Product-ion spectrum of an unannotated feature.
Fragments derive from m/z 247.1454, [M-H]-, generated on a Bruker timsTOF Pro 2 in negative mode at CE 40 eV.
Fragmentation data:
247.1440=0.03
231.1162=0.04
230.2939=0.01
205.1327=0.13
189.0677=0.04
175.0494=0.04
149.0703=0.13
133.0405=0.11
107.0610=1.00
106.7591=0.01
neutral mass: 248.1525
formula: C14H20N2O2
rdbe: 6
smiles: CC(=O)Nc1cccc(NC(=O)CCC(C)C)c1
